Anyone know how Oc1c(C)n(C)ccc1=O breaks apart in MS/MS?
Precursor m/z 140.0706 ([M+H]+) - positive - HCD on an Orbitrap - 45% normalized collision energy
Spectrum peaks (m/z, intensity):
- +++, over 30%: 53.0383 140.0702 [C7H10NO2+]
- ++, 5 to 30%: 42.0337 43.0177 67.0539 94.0648 [C6H8N+] 96.0440 [C5H6NO+] 97.0518 [C5H7NO+] 122.0597 [C7H8NO+] 125.0467 [C6H7NO2+]
- +, up to 5%: 55.0176 65.0382 69.0331 110.0596 [C6H8NO+]
